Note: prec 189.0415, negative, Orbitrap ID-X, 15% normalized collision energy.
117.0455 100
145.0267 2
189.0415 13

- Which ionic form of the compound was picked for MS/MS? [M-H]-
- Formula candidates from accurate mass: C8H14OS2 (+0.9 ppm), C8H6N4O2 (-1.6 ppm), C5H10ClF3N2 (+1.7 ppm)
- Proposed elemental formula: C8H6N4O2
- Give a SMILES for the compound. O=C(O)c1cncc(-n2ccnn2)c1
